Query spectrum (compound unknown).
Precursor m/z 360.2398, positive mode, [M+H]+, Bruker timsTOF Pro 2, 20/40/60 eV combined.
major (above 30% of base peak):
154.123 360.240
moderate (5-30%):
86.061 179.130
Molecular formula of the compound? C19H29N5O2
What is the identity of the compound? N-{1-[4-(cyclobutylmethyl)morpholine-3-carbonyl]piperidin-4-yl}pyridazin-3-amine
Resolved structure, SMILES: O=C(C1COCCN1CC1CCC1)N1CCC(Nc2cccnn2)CC1
